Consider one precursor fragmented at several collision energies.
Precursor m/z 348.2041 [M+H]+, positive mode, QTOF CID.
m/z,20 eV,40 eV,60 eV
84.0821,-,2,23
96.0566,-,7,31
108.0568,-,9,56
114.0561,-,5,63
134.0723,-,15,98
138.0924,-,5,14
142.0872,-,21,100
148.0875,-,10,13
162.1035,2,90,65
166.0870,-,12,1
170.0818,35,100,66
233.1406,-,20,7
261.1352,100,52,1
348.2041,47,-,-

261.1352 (C13H17N4O2+) is most intense at low collision energy but is overtaken by 142.0872 (C7H12NO2+) at high collision energy.
FRAGMENTS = 261.1352 C13H17N4O2+; 233.1406 C12H17N4O+; 170.0818 C8H12NO3+; 166.0870 C9H12NO2+; 162.1035 C9H12N3+; 148.0875 C8H10N3+; 142.0872 C7H12NO2+; 138.0924 C8H12NO+
FORMULA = C17H25N5O3
SMILES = O=C(CCC(=O)N1CCC(Nc2cccnn2)CC1)N1CCOCC1
